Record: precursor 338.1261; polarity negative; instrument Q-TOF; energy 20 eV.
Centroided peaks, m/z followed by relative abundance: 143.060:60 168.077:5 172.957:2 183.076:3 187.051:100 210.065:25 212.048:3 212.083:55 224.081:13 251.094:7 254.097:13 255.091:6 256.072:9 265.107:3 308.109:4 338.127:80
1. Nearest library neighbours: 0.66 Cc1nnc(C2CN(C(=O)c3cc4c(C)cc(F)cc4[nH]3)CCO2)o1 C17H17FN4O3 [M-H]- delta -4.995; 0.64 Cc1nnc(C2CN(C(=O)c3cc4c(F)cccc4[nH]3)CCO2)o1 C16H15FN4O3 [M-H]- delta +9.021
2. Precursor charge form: [M-H]-
3. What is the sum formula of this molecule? C17H17N5O3
4. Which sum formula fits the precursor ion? C17H16N5O3-
5. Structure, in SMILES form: Cc1noc(C2COCCN2C(=O)c2cc(-c3ccccc3)[nH]n2)n1
